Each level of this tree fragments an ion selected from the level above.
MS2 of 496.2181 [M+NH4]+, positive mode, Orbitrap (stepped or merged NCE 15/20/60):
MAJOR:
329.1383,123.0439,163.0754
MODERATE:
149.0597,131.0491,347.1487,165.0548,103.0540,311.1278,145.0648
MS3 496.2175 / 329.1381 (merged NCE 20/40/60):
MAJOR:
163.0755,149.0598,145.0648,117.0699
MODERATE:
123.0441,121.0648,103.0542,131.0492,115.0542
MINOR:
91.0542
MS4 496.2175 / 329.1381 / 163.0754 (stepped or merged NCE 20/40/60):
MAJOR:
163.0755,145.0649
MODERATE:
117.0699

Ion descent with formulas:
C24H34NO10+, minus C5H13NO5 gives C19H21O5+, minus C9H10O3 gives C10H11O2+
Which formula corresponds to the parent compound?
C24H30O10
Natural-product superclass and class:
Shikimates and Phenylpropanoids > Diarylheptanoids
Top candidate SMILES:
O=C(CCc1ccc(O)c(O)c1)CC(CCc1ccc(O)c(O)c1)OC1OCC(O)C(O)C1O
Identify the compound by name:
Oregonin
